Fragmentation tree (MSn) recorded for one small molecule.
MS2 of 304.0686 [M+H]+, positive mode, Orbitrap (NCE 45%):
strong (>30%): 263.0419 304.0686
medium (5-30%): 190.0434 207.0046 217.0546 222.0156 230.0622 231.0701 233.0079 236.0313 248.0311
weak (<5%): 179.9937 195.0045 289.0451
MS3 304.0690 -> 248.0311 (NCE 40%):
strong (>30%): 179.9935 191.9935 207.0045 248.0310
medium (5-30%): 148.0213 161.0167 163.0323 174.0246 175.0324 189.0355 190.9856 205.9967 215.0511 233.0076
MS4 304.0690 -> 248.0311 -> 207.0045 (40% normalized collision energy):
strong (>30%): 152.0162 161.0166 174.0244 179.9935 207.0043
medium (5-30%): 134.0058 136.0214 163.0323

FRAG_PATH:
C13H14N5S2+ -(C2H4N2)-> C11H10N3S2+ -(C2H3N)-> C9H7N2S2+
FORMULA: C13H13N5S2
SMILES: CNc1nc(-c2cccc(-c3csc(NC)n3)n2)cs1
